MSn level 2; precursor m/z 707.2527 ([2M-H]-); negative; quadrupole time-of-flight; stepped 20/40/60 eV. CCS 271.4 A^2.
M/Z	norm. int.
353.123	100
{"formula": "C16H17F3N4O2"}
